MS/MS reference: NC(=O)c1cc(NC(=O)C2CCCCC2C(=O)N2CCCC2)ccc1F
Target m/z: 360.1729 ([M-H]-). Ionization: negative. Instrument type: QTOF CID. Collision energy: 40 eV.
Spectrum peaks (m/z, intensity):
[110.0411,4]
[135.0452,3]
[153.0472,50]
[190.0674,2]
[218.0995,34]
[246.0935,3]
[261.1052,100]
[289.0997,19]
Ion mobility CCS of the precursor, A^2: 186.3
